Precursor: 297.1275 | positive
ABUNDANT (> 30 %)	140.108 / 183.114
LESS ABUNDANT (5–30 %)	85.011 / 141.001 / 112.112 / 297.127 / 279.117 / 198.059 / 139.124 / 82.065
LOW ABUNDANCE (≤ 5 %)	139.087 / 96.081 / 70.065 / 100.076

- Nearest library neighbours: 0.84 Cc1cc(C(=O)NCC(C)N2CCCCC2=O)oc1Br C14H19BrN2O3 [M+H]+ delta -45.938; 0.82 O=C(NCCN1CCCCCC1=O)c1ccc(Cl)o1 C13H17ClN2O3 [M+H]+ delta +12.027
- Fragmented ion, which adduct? [M+H]+
- Composition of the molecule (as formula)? C14H20N2O3S
- Annotated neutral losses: H2O (water) to 279.117
- Count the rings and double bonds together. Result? 6
- What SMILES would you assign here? CSc1ccc(C(=O)NCC(C)N2CCCCC2=O)o1
- Which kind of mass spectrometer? Bruker timsTOF Pro 2
- Collision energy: 20/40/60 eV combined
- CCS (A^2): 170.4
